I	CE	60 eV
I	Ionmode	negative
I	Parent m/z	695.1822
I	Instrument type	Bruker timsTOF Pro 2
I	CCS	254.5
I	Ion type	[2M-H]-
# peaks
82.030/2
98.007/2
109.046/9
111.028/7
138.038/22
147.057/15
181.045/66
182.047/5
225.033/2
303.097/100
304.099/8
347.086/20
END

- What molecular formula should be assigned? C17H17FN2O3S
- Which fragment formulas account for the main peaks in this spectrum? 181.045 C8H9N2OS-; 138.038 C7H8NS-; 109.046 C7H6F-
- Annotated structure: O=C(O)C1CCC(=O)N(CCc2cccc(F)c2)C1c1cscn1
